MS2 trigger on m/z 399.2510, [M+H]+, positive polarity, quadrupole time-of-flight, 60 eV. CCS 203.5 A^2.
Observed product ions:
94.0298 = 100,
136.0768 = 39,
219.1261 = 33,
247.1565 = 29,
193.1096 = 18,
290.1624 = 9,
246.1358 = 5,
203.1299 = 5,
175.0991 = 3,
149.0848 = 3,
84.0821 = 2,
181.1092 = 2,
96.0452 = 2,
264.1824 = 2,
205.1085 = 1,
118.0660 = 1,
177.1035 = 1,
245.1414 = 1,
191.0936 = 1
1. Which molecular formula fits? C21H30N6O2
2. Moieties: amide; aniline nitrogen; piperidine; morpholine; pyrimidine
3. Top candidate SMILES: CC(C)n1cccc1C(=O)NC1CCCN(c2cc(N3CCOCC3)ncn2)C1
